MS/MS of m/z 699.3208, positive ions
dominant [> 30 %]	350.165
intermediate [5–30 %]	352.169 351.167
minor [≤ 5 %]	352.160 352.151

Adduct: [2M+H]+
Formula: C16H23N5O2S
Instrument: Bruker timsTOF Pro 2
Collision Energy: 20 eV
Ccs: 246.5
